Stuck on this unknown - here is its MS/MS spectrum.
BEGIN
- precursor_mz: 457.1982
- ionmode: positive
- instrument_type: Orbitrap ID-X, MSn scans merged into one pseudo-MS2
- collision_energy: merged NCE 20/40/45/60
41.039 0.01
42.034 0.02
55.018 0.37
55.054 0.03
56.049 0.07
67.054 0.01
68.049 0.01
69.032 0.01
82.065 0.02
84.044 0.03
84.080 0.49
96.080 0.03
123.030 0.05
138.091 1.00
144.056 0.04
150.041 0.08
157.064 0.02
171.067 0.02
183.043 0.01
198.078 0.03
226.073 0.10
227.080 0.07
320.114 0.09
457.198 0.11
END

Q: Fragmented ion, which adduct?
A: [M+H]+
Q: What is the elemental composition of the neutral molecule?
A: C25H24N6O3
Q: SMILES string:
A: c1nc(N)c2c(n1)n(C1CCCN(C(=O)C=C)C1)c(=O)n2-c1ccc(Oc2ccccc2)cc1
